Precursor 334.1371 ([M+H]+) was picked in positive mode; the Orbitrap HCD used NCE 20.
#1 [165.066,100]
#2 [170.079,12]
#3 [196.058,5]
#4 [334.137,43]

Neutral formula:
C14H18F3N3O3
Annotation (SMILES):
COc1ncc(C)cc1NC(=O)N1CCC(O)(C(F)(F)F)CC1
